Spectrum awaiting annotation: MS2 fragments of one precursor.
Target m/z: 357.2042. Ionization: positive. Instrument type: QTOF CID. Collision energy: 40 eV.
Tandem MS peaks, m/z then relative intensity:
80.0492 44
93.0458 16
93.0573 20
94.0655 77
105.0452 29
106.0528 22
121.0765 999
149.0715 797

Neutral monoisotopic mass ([M+H]+): 357.2042 - 1.0073 = 356.1969 Da
Taking C18H24N6O2 from the 48 candidates at 10 ppm (+2.4 ppm error, RDBE 10).
Interpretation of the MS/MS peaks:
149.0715 C8H9N2O+, loss of C10H16N4O
121.0765 C7H9N2+, loss of C11H16N4O2
80.0492 C5H6N+, loss of C13H19N5O2
Cleaved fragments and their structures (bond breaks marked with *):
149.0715 *C(=O)c1cnn(C)c1C1CC1
121.0765 *c1cnn(C)c1C1CC1
Conclusion: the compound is CN(C)c1nc(O)cc(C2CCN(C(=O)c3cnn(C)c3C3CC3)C2)n1, formula C18H24N6O2.
